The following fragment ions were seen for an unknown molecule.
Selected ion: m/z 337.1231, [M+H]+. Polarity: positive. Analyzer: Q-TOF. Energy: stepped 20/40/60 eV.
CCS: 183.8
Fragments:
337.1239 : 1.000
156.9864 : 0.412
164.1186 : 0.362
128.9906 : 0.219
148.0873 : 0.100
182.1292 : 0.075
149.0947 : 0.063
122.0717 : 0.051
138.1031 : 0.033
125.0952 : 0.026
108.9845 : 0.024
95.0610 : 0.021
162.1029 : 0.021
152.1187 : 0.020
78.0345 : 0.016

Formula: C16H18ClFN4O
Smiles: CC(C)c1nc2n(n1)CC(NC(=O)c1cc(F)cc(Cl)c1)CC2
